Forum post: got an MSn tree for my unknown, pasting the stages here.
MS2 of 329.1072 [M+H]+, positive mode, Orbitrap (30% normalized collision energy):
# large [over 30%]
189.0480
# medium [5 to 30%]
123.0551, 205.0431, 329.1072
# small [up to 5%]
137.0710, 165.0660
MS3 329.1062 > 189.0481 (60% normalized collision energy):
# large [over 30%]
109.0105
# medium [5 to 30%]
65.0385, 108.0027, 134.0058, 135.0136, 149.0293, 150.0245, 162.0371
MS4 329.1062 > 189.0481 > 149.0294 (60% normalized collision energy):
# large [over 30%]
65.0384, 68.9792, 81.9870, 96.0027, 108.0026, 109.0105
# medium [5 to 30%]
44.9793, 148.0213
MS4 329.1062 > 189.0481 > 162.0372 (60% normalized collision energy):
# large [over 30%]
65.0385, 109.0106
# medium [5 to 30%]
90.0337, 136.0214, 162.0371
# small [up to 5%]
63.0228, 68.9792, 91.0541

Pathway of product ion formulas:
C16H17N4O2S+ -(C6H8N2O2)-> C10H9N2S+ -(C2H2N)-> C8H7NS+
C16H17N4O2S+ -(C6H8N2O2)-> C10H9N2S+ -(CHN)-> C9H8NS+
Empirical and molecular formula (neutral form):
C16H16N4O2S
What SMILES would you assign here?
c1ccc2nc(N3CC(OC(=O)c4ccnn4CC)C3)sc2c1
